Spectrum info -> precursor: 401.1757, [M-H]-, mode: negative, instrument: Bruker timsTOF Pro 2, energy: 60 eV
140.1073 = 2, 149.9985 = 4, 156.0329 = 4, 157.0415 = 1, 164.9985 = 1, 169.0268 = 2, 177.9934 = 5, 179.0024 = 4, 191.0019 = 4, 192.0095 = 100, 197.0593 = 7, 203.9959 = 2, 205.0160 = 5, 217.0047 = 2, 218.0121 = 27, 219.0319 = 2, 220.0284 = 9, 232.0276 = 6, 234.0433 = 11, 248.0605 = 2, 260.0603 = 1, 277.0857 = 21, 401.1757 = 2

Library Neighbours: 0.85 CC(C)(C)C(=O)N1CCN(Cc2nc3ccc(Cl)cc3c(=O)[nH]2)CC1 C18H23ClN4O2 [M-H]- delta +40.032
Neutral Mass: 402.1823
Formula: C21H27ClN4O2
Groups: amide; tertiary amine; benzene ring; piperazine; pyrimidine; aryl chloride
Smiles: O=C(CCC1CCCC1)N1CCN(Cc2nc3ccc(Cl)cc3c(=O)[nH]2)CC1
